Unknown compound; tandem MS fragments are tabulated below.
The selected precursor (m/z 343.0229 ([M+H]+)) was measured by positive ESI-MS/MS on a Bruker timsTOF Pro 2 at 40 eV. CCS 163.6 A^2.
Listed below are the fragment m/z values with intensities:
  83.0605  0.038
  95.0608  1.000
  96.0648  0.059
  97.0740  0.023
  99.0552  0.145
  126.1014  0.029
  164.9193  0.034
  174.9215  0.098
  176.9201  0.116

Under [M+H]+, neutral M equals 343.0229 - 1.0073 = 342.0156 Da.
Elemental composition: C12H15BrN4OS, +1.8 ppm, RDBE 7.
Main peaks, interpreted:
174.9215 C5H4BrS+, loss of C7H12N4O
99.0552 C4H7N2O+, loss of C8H9BrN2S
95.0608 C5H7N2+, loss of C7H9BrN2OS
83.0605 C4H7N2+, loss of C8H9BrN2OS
Identified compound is 1-[(4-bromothiophen-2-yl)methyl]-3-methyl-3-[(1-methyl-1H-pyrazol-4-yl)methyl]urea; C12H15BrN4OS; c1nn(C)cc1CN(C)C(=O)NCc1cc(Br)cs1
